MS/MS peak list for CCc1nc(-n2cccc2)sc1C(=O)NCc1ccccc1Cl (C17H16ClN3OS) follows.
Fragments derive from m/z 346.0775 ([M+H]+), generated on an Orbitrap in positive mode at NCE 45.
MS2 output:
85.0101 <6>
87.0258 <6>
93.0445 <10>
110.0055 <6>
125.0149 <100>
164.0402 <8>
177.0479 <10>
179.0637 <44>
205.0430 <19>
346.0780 <9>
